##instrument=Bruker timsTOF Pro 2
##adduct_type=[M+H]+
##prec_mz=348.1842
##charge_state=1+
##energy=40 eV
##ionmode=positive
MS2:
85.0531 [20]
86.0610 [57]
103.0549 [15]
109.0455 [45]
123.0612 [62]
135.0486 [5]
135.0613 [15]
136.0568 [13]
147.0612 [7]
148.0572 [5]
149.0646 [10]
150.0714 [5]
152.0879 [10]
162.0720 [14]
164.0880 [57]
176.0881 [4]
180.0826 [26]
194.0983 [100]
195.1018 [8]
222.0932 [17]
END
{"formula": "C17H22FN5O2", "smiles": "CC(C)(C)c1nnnn1CC(=O)N1CCOC(c2ccc(F)cc2)C1"}
